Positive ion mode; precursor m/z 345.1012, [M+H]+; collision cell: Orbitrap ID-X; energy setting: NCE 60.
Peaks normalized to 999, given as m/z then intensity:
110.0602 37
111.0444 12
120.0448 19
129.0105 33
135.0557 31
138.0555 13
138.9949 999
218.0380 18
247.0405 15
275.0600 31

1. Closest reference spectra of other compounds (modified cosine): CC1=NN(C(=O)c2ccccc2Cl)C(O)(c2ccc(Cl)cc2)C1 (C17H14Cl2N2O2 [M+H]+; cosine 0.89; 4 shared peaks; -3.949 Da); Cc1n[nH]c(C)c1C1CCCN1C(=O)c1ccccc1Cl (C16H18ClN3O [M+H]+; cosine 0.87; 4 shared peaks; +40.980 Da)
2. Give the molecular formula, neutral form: C18H17ClN2O3
3. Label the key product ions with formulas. 275.0600 C14H12ClN2O2+; 138.9949 C7H4ClO+; 135.0557 C7H7N2O+
4. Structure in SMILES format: CC1(C)COc2cc(NC(=O)c3cccc(Cl)c3)ccc2NC1=O
